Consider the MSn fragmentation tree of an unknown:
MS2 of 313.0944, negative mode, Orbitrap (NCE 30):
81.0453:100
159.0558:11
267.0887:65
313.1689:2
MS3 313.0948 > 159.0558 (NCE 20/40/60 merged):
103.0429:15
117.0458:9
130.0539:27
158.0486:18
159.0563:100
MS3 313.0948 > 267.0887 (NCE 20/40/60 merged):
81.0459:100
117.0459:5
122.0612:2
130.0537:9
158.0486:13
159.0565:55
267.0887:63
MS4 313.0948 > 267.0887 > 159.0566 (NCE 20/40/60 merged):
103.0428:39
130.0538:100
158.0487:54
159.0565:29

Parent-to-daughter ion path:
C15H13N4O4- -(C6H6N2O3)-> C9H7N2O-
C15H13N4O4- -(CH2O2)-> C14H11N4O2- -(C5H4N2O)-> C9H7N2O-
1. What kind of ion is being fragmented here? [M+HCOO]-
2. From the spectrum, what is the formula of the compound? C14H12N4O2
3. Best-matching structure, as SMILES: Cc1[nH]ncc1C(=O)Nc1cccc(-c2cnco2)c1
